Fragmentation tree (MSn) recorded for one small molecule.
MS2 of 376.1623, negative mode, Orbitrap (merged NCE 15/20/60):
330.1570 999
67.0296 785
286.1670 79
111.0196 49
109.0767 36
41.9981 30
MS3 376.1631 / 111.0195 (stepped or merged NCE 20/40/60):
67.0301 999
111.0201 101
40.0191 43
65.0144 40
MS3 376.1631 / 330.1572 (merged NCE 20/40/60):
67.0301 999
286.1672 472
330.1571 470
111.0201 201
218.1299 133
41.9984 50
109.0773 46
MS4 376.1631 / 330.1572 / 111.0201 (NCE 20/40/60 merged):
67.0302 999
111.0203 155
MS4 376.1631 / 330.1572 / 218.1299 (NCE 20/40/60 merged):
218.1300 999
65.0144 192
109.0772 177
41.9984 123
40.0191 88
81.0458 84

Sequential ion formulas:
C17H22N5O5-, minus C13H19N3O3 gives C4H3N2O2-
C17H22N5O5-, minus CH2O2 gives C16H20N5O3-, minus C12H17N3O gives C4H3N2O2-
C17H22N5O5-, minus CH2O2 gives C16H20N5O3-, minus C4H4N2O2 gives C12H16N3O-
Question: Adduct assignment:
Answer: [M+HCOO]-
Question: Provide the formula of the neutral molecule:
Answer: C16H21N5O3
Question: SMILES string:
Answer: CCCc1cc(C(=O)N2CCC(n3cc(C(=O)O)cn3)CC2)n[nH]1
